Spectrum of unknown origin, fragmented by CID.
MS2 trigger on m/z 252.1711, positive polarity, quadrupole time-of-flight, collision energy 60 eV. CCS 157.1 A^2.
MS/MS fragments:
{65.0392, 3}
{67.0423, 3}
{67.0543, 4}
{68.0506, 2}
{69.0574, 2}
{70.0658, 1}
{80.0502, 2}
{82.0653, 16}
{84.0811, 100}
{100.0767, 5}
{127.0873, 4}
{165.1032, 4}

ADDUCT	[M+H]+
NEUTRAL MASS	251.1634
FORMULA	C13H21N3O2
SMILES	C(C1CCCN1C(=O)NCC#C)N1CCOCC1
